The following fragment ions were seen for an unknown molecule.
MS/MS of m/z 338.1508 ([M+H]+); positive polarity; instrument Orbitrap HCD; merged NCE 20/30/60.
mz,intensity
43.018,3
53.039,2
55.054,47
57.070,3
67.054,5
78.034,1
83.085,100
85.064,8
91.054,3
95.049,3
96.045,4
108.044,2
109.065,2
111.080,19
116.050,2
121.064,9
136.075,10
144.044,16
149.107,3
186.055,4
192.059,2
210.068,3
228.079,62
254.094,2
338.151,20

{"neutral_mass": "337.1445", "precursor_ion": "C18H25ClNO3+", "fragments": "228.079 C11H15ClNO2+, 144.044 C9H6NO+, 111.080 C7H11O+, 96.045 C5H6NO+, 85.064 C5H9O+, 83.085 C6H11+, 67.054 C5H7+, 55.054 C4H7+", "formula": "C18H24ClNO3", "rdbe": "7", "groups": "amide; benzene ring; aryl chloride", "smiles": "O=C(Nc1cc(Cl)ccc1OCC1CCCO1)C1CCCCC1", "name": "N-[5-chloro-2-(tetrahydro-2-furanylmethoxy)phenyl]cyclohexanecarboxamide"}
